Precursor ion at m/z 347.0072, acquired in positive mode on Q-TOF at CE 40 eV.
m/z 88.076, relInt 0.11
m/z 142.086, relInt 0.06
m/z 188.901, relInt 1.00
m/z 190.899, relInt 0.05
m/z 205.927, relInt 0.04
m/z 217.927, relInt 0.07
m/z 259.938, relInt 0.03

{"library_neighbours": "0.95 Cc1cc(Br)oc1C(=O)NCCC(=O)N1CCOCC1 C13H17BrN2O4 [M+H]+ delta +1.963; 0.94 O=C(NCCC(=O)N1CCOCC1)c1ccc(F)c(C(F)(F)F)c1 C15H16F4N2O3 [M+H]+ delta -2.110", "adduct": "[M+H]+", "neutral_mass": "345.9987", "formula": "C12H15BrN2O3S", "precursor_ion": "C12H16BrN2O3S+", "groups": "amide, morpholine, thiophene, aryl bromide", "smiles": "O=C(NCCC(=O)N1CCOCC1)c1cc(Br)cs1"}
